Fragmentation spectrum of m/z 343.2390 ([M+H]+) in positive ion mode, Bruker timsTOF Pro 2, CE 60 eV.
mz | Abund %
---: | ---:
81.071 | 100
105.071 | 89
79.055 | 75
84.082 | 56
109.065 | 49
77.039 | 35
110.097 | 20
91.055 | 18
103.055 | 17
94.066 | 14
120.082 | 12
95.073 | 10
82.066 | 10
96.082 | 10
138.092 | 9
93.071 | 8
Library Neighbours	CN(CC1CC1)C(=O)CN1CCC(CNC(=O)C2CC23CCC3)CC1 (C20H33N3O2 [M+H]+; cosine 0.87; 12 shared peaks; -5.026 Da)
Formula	C21H30N2O2
Smiles	O=C(C1CC12CCNCC2)N1CCC(OCCc2ccccc2)CC1
